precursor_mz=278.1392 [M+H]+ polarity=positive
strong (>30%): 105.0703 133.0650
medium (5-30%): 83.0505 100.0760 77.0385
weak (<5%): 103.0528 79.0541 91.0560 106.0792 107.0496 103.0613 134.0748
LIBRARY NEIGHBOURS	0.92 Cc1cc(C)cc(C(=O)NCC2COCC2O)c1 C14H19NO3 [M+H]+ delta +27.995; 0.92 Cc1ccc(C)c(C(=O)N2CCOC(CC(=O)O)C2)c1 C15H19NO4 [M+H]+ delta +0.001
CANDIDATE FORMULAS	C15H19NO4 (+1.9 ppm), C13H21F2NOS (+2.6 ppm), C10H20ClN5O2 (+4.9 ppm), C15H20ClN3 (-9.6 ppm); 15 CHNOPSFCl formulas within 10 ppm
FORMULA	C15H19NO4
FRAGMENTS	133.0650 C9H9O+; 105.0703 C8H9+; 103.0528 C8H7+; 100.0760 C5H10NO+; 83.0505 C5H7O+; 77.0385 C6H5+
SMILES	C1Oc2ccccc2CC1C(=O)NC(C)C(C)C(=O)O
INSTRUMENT	Bruker timsTOF Pro 2
COLLISION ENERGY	40 eV
CCS	236.2
